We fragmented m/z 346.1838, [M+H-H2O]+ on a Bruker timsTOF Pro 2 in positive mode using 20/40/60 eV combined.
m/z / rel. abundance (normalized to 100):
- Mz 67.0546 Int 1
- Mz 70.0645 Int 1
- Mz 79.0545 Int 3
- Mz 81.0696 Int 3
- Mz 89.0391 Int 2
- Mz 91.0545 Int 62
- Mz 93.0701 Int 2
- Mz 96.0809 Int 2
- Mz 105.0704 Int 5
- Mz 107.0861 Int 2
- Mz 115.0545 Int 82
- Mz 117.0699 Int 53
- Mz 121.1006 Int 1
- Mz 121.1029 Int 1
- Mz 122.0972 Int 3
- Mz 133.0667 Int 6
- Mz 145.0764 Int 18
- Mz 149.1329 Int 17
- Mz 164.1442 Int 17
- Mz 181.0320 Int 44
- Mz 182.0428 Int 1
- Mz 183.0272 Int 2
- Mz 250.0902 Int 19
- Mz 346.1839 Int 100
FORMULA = C20H29NO3S
GROUPS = alcohol; sulfonamide; benzene ring; pyrrolidine
SMILES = CC1CCC(O)C(C2CCCN2S(=O)(=O)c2ccc(C3CC3)cc2)C1
